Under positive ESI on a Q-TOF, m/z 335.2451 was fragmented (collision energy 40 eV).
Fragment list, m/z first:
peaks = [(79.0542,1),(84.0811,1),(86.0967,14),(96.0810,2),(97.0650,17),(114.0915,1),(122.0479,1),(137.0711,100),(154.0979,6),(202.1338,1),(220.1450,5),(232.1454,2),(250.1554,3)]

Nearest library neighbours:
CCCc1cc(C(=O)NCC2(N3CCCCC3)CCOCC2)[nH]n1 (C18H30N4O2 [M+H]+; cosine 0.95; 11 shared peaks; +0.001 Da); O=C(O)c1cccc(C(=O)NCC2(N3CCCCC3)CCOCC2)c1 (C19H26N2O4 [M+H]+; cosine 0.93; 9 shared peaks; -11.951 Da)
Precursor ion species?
[M+H]+
Which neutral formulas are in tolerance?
C15H31FN4O3 (-0.6 ppm), C18H30N4O2 (+2.8 ppm), C15H34N4O2S (-7.3 ppm), C23H30N2 (-9.2 ppm); 12 CHNOPSFCl formulas within 10 ppm
State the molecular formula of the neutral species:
C18H30N4O2
2D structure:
CC(C)c1cc(C(=O)NCC2(N3CCCCC3)CCOCC2)n[nH]1
